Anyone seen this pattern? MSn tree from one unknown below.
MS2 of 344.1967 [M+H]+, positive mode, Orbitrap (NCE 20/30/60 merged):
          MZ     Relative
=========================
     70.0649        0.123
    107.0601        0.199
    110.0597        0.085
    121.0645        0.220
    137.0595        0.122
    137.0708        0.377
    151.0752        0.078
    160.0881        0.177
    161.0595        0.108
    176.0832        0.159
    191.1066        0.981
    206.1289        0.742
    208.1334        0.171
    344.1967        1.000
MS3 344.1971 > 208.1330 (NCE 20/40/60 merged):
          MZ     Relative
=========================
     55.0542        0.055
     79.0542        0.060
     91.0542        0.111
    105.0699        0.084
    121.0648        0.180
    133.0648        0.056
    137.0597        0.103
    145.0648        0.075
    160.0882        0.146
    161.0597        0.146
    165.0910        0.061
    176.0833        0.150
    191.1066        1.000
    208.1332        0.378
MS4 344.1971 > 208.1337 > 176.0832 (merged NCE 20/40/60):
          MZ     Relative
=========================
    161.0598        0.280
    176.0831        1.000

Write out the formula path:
C19H26N3O3+ -(C7H8N2O)-> C12H18NO2+ -(CH6N)-> C11H12O2+
formula: C19H25N3O3
smiles: COc1ccc(C2CCCN2Cc2n[nH]c3c2COCC3)c(OC)c1
